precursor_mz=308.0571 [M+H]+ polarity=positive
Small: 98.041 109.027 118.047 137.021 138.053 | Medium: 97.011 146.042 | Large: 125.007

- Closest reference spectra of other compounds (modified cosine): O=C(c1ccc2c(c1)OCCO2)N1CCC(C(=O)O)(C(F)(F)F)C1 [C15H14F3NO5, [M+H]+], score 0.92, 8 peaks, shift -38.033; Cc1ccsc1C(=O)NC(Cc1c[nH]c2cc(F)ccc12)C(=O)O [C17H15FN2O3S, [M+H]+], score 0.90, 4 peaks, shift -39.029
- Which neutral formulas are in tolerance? C8H18ClNO7S (+1.9 ppm), C12H12F3NO3S (+2.7 ppm), C8H15ClFNO8 (+9.1 ppm), C6H13Cl2F2N7O (-9.3 ppm), C9H8F3N5O4 (-9.8 ppm); 63 CHNOPSFCl formulas within 10 ppm
- What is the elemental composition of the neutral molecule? C12H12F3NO3S
- Peak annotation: 138.053 C5H7F3N+
- Rings/DBs: 6
- SMILES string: Cc1cscc1C(=O)N1CCC(C(=O)O)(C(F)(F)F)C1
- Instrument: Bruker timsTOF Pro 2
- Collision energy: 40 eV
- CCS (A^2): 159.8
